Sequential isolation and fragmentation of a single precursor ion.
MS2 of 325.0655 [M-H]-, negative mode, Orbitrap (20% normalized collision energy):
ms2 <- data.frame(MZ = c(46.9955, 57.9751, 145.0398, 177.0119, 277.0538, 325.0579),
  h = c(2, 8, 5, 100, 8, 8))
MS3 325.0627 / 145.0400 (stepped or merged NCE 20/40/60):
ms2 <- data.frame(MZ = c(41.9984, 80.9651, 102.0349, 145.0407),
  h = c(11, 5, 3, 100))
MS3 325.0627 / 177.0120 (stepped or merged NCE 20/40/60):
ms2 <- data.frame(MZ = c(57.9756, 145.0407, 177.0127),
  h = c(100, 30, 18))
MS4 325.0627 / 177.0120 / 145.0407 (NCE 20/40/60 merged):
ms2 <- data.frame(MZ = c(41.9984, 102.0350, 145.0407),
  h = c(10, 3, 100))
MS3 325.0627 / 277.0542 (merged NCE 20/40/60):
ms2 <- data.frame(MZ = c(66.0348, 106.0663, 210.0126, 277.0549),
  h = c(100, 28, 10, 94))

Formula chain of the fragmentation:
C17H13N2O3S-, minus C9H8O2S gives C8H5N2O-
C17H13N2O3S-, minus C9H8O2 gives C8H5N2OS-, minus S gives C8H5N2O-
{"formula": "C17H14N2O3S", "smiles": "o1c(SCC(=O)c2cc(C)ccc2O)nnc1-c1ccccc1", "name": "1-(2-hydroxy-5-methylphenyl)-2-[(5-phenyl-1,3,4-oxadiazol-2-yl)sulfanyl]ethanone"}
